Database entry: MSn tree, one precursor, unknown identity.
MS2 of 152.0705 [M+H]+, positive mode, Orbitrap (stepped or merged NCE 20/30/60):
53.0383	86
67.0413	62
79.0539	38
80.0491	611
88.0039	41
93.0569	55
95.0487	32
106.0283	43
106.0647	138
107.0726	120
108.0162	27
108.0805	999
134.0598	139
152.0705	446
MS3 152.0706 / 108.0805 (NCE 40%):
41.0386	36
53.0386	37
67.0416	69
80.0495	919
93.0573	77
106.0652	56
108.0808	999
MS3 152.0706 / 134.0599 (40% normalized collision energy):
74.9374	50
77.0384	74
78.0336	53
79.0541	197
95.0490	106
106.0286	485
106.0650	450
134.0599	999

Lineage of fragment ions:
C8H10NO2+, minus CO2 gives C7H10N+
C8H10NO2+, minus H2O gives C8H8NO+
What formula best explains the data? C8H9NO2
Annotation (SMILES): O=C(O)c1cc2n(c1)CCC2
